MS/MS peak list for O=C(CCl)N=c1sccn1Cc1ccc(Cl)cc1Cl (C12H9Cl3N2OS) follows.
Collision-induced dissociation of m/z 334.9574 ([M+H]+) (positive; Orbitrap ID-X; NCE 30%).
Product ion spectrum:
**>30%** 158.9763 [C7H5Cl2+]
**5-30%** 178.9463,196.9570
**<5%** 134.9559
